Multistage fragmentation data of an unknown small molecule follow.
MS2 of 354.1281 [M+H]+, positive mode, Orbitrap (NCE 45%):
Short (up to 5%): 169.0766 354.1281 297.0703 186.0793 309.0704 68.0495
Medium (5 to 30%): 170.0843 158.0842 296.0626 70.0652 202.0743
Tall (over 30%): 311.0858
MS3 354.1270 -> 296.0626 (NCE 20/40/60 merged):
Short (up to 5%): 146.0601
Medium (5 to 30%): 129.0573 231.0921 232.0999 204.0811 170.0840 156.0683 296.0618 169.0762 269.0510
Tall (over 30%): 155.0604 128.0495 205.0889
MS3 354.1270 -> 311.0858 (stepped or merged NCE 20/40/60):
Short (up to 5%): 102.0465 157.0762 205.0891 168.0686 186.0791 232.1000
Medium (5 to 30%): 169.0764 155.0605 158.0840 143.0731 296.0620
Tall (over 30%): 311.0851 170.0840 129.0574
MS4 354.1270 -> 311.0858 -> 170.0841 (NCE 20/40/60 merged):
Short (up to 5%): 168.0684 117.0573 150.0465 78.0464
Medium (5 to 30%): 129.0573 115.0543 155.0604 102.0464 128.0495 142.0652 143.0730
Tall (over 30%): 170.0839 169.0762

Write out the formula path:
C19H20N3O2S+ -(C3H8N)-> C16H12N2O2S+
C19H20N3O2S+ -(C2H5N)-> C17H15N2O2S+ -(C6H5O2S)-> C11H10N2+
Based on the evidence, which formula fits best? C19H19N3O2S
Connectivity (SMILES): O=S(=O)(c1ccccc1)c1cnc2c(N3CCNCC3)cccc2c1
Putative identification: Intepirdine
